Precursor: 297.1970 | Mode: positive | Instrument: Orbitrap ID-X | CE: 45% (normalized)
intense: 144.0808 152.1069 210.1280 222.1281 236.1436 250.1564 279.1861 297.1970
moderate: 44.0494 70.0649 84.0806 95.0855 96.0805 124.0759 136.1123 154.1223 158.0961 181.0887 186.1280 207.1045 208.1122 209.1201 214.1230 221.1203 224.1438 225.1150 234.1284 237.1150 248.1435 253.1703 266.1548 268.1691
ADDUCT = [M+H]+
NEUTRAL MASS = 296.1889
FRAGMENTS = 236.1436 C17H18N+; 222.1281 C16H16N+; 210.1280 C15H16N+; 152.1069 C9H14NO+; 144.0808 C10H10N+
FORMULA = C19H24N2O
RDBE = 9
CLASS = Eburnan-type alkaloids
NP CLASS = Alkaloids; Tryptophan alkaloids
GROUPS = alcohol, tertiary amine, benzene ring, indole, piperidine
SMILES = CCC12CCCN3CCc4c(n(c5ccccc45)C(O)C1)C32
NAME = 14-Isoeburnamine
MAIN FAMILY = Apocynaceae
